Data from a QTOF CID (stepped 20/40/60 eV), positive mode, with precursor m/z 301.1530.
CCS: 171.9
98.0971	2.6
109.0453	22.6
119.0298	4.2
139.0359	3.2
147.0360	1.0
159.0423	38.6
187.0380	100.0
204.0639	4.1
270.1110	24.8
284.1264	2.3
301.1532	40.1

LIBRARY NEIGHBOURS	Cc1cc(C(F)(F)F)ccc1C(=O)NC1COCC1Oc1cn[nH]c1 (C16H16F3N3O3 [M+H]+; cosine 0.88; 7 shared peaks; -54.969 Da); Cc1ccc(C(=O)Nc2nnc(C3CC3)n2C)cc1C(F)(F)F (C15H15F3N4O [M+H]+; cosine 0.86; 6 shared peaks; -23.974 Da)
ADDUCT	[M+H]+
NEUTRAL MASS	300.1449
CANDIDATE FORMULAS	C11H21N6O2P (-2.1 ppm), C15H19F3N2O (+2.6 ppm), C18H18F2N2 (+6.4 ppm), C12H20N4O5 (+7.8 ppm); 30 CHNOPSFCl formulas within 10 ppm
FORMULA	C15H19F3N2O
PRECURSOR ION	C15H20F3N2O+
NEUTRAL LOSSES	CH5N (methylamine) to 270.1110
SMILES	Cc1ccc(C(=O)N(C)C2(CN)CCC2)cc1C(F)(F)F
